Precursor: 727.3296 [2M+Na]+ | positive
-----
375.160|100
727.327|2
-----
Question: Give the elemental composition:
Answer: C20H21FN4O
Question: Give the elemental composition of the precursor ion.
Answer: C40H42F2N8NaO2+
Question: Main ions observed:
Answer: 375.160 C20H21FN4NaO+
Question: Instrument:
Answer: Bruker timsTOF Pro 2
Question: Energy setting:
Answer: 20/40/60 eV combined
Question: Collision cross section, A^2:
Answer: 270.8
